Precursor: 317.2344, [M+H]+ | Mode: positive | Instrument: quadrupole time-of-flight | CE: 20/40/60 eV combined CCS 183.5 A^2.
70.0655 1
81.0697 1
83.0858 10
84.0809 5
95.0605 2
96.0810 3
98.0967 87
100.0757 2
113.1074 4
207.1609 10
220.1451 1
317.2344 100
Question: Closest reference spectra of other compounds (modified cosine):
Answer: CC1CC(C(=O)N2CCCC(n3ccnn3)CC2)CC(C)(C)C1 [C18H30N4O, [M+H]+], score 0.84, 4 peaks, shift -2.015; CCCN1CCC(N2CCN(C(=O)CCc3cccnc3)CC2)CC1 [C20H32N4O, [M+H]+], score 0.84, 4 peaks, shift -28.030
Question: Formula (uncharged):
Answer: C18H28N4O
Question: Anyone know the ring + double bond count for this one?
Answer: 7
Question: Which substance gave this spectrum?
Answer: N-(azepan-4-yl)-2-cyclopentyl-N-[(pyrimidin-5-yl)methyl]acetamide
Question: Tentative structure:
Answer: O=C(CC1CCCC1)N(Cc1cncnc1)C1CCCNCC1
